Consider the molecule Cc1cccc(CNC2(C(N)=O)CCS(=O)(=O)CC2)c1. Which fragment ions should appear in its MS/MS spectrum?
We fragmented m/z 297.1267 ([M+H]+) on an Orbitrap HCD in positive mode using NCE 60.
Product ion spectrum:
79.0544 ... 12 "C6H7+"
95.0494 ... 5 "C6H7O+"
103.0546 ... 7 "C8H7+"
105.0702 ... 100 "C8H9+"
